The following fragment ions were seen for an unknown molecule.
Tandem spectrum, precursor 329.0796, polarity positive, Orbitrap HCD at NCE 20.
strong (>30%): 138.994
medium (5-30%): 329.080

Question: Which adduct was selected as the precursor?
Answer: [M+H]+
Question: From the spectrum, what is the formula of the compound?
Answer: C16H13ClN4O2
Question: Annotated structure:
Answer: COc1ccc(-c2nc(N)n(C(=O)c3ccccc3Cl)n2)cc1
